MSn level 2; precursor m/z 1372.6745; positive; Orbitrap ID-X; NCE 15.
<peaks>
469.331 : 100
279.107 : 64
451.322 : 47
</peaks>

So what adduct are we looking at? [M+NH4]+. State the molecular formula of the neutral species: C63H102O31. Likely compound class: Terpene glycosides. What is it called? Mi-saponin B. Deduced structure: CC1OC(OC2C(O)COC(OC3C(C)OC(OC4C(OC(=O)C56CCC(C)(C)CC5C5=CCC7C8(C)CC(O)C(OC9OC(CO)C(O)C(O)C9O)C(C)(CO)C8C(O)CC7(C)C5(C)CC6)OCC(O)C4O)C(O)C3OC3OCC(O)(CO)C3O)C2O)C(O)C(O)C1O. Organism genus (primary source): Madhuca.
